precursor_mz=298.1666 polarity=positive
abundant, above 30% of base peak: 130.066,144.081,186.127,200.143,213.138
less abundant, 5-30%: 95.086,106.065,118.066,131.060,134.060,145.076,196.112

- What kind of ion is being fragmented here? [M+H]+
- Formula: C16H19N5O
- Fragment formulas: 200.143 C14H18N+; 186.127 C13H16N+; 144.081 C10H10N+
- Can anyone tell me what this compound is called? 1-[(4aS,9aS)-4a-methyl-2,3,4,4a,9,9a-hexahydro-1H-carbazol-9-yl]-2-(1H-1,2,3,4-tetrazol-1-yl)ethan-1-one
- Deduced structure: CC12CCCCC1N(C(=O)Cn1cnnn1)c1ccccc12
- Instrument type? Bruker timsTOF Pro 2
- Which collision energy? 40 eV
- Collision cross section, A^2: 271.6
